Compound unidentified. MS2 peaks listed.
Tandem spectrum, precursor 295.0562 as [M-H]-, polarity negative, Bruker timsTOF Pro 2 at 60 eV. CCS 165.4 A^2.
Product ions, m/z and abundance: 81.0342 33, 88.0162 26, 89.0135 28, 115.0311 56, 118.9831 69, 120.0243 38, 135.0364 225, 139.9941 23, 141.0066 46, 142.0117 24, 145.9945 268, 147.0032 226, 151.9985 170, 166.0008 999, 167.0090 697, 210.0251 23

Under [M-H]-, neutral M equals 295.0562 + 1.0073 = 296.0635 Da.
60 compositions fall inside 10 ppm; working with C13H13FN2O3S (+1.3 ppm; RDBE 8).
Peak-by-peak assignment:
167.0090 C7H4FN2S-, loss of C6H8O3
166.0008 C7H3FN2S-, loss of C6H9O3
151.9985 C7H3FNS-, loss of C6H9NO3
145.9945 C7H2N2S-, loss of C6H10FO3
81.0342 C5H5O-, loss of C8H7FN2O2S
Portions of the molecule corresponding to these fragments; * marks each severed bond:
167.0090 *Nc1nc2cccc(F)c2s1
166.0008 *Nc1nc2cccc(F)c2s1
151.9985 *c1nc2cccc(F)c2s1
145.9945 *Nc1nc2cccc(*)c2s1
We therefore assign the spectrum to O=C(O)C1CC(O)C(Nc2nc3cccc(F)c3s2)C1, a compound of formula C13H13FN2O3S.
